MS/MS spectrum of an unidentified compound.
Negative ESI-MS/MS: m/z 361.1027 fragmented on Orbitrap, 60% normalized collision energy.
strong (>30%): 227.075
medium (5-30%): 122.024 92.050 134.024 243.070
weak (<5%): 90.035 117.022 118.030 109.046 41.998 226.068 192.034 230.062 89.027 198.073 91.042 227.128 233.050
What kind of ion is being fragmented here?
[M-H]-
Calc. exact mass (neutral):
362.1100
Formula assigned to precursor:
C18H18FN2O3S-
Fragment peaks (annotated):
226.068 C14H9FNO-, 118.030 C7H4NO-, 117.022 C7H3NO-, 109.046 C7H6F-, 92.050 C6H6N-, 90.035 C6H4N-, 41.998 CNO-
Fragment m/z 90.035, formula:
C6H4N-
Proposed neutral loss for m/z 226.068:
C4H9NO2S
Do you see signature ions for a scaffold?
41.998 = cyanate
Based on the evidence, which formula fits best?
C18H19FN2O3S
Rings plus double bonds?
10
Functional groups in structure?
amide; sulfonamide; benzene ring; pyrrolidine; aryl fluoride
Give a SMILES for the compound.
Cc1cc(C(=O)Nc2ccc(S(=O)(=O)N3CCCC3)cc2)ccc1F
